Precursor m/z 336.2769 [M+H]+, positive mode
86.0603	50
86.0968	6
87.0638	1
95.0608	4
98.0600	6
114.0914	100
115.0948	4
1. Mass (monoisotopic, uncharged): 335.2685
2. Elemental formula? C18H33N5O
3. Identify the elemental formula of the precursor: C18H34N5O+
4. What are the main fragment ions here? 114.0914 C6H12NO+; 86.0968 C5H12N+; 86.0603 C4H8NO+
5. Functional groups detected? amide, tertiary amine, piperidine, imidazole
6. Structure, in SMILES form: CCN(C)C(=O)CCN(C)CC1CCCN(C)C1c1cncn1C
7. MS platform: Bruker timsTOF Pro 2
8. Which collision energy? 60 eV
